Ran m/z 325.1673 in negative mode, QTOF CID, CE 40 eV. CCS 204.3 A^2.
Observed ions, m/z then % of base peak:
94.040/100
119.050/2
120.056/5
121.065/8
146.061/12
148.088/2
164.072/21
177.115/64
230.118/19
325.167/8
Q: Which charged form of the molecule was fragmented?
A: [M-H]-
Q: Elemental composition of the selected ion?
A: C18H21N4O2-
Q: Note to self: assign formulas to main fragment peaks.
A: 230.118 C14H16NO2-; 177.115 C9H13N4-; 164.072 C9H10NO2-; 146.061 C9H8NO-; 94.040 C4H4N3-
Q: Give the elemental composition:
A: C18H22N4O2
Q: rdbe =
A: 10
Q: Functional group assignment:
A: amide; phenol; aniline nitrogen; benzene ring; piperidine
Q: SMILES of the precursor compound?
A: C1CN(C(=O)c2ccc(CC)cc2O)CCC1Nc1cccnn1
